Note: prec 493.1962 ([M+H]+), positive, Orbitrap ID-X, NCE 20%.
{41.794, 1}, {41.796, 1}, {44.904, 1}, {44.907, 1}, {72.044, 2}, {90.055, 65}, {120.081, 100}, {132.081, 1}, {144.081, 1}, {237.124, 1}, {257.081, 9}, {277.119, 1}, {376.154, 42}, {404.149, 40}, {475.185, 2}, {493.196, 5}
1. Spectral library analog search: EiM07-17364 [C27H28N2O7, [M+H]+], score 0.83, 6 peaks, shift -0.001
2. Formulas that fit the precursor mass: C27H28N2O7 (-1.5 ppm), C26H31F2O5P (+2.5 ppm), C24H28F3N4O2P (-2.6 ppm), C17H38Cl2N6O2S2 (+2.9 ppm); 166 CHNOPSFCl formulas within 5 ppm
3. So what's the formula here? C27H28N2O7
4. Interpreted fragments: 404.149 C24H22NO5+, 376.154 C23H22NO4+, 257.081 C15H13O4+, 120.081 C8H10N+, 90.055 C3H8NO2+
5. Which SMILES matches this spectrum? Cc1cc(OCC(=O)NC(Cc2ccccc2)C(=O)NCCC(=O)O)c2c3c(c(=O)oc2c1)CCC3
6. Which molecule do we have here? EiM07-17368
